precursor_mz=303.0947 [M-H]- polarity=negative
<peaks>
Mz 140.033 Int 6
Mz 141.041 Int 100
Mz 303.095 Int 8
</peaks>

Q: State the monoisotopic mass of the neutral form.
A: 304.1019
Q: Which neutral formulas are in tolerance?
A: C10H16N4O7 (+0.3 ppm), C16H14F2N2O2 (-1.2 ppm), C10H22ClFN2O3S (-1.3 ppm); 28 CHNOPSFCl formulas within 5 ppm
Q: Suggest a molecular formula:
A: C10H16N4O7
Q: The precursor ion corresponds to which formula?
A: C10H15N4O7-
Q: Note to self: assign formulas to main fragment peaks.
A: 141.041 C4H5N4O2-; 140.033 C4H4N4O2-
Q: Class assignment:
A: Organic oxygen compounds / Organooxygen compounds
Q: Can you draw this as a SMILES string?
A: C(O)C1OC(Oc2c(N)[nH]c(N)nc2=O)C(O)C(O)C1O
Q: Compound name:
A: Vicine
Q: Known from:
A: Vicia faba, Momordica charantia and others
Q: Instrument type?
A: Orbitrap ID-X
Q: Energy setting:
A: NCE 30%
